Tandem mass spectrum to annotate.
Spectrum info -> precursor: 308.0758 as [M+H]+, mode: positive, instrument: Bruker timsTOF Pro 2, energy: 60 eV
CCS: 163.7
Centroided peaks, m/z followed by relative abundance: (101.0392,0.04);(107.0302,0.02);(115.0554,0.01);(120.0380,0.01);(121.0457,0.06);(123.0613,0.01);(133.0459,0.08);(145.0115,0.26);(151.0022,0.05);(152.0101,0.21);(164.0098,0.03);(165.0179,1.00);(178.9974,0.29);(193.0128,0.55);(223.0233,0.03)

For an [M+H]+ ion, the uncharged species has mass 308.0758 - 1.0073 = 307.0685 Da.
Of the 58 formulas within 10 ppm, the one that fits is C15H14FNO3S (+2.2 ppm, RDBE 9).
Fragment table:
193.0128 C10H6FOS+, loss of C5H9NO2
178.9974 C9H4FOS+, loss of C6H11NO2
165.0179 C9H6FS+, loss of C6H9NO3
152.0101 C8H5FS+, loss of C7H10NO3
151.0022 C8H4FS+, loss of C7H11NO3
Likely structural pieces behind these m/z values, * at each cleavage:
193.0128 *Cc1c(C(*)=O)sc2cccc(F)c12
178.9974 *C(=O)c1sc2cccc(F)c2c1*
165.0179 *Cc1c(*)sc2cccc(F)c12
152.0101 *c1sc2cccc(F)c2c1*
Answer: C15H14FNO3S, COC(=O)c1sc2cccc(F)c2c1CNC(=O)C1CC1
